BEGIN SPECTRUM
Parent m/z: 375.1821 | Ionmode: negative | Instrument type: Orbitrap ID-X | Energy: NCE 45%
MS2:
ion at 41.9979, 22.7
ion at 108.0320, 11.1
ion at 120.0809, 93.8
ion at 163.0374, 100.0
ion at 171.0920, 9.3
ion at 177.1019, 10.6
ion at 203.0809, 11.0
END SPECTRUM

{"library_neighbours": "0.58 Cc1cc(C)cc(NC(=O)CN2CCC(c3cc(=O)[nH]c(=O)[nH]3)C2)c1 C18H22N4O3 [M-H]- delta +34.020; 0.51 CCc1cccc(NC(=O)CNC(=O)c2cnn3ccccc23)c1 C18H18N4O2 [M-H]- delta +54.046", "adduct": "[M-H]-", "formula": "C22H24N4O2", "fragments": "203.0809 C11H11N2O2-, 177.1019 C10H13N2O-, 171.0920 C11H11N2-, 163.0374 C7H5N3O2-, 120.0809 C8H10N-, 108.0320 C5H4N2O-, 41.9979 CNO-", "smiles": "N(C(=O)CNC(=O)c1cnn(Cc2ccccc2)c1C)c1c(C)cccc1C"}
